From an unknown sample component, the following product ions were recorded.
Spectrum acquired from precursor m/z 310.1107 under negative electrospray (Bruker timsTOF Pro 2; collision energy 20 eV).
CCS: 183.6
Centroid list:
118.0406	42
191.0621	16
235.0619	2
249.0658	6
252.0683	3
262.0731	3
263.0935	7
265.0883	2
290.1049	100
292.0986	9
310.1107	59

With [M-H]- as the ion type, we get M = 310.1107 + 1.0073 = 311.1180.
Exam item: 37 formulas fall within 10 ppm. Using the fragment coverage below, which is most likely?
C16H14FN5O -0.8 ppm, 100%
C13H15F2N5O2 -4.5 ppm, 92%
C14H19FN3O2P -6.2 ppm, 86%
Final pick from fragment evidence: C16H14FN5O, at -0.8 ppm, RDBE 12.
Fragments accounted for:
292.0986 C16H11FN5-, loss of water (H2O)
290.1049 C16H12N5O-, loss of hydrogen fluoride (FH)
263.0935 C15H11N4O-, loss of CH2FN
262.0731 C14H8N5O-, loss of C2H5F
249.0658 C13H7N5O-, loss of C3H6F
191.0621 C10H8FN2O-, loss of C6H5N3
118.0406 C6H4N3-, loss of C10H9FN2O
Product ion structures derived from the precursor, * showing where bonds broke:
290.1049 *c1cccc(NC2CC2)c1NC(=O)c1cnn2ncccc12
249.0658 *Nc1cccc(*)c1NC(=O)c1cnn2ncccc12
191.0621 *C(=O)Nc1c(F)cccc1NC1CC1
118.0406 *c1cnn2ncccc12
Candidate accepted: O=C(Nc1c(F)cccc1NC1CC1)c1cnn2ncccc12, C16H14FN5O.
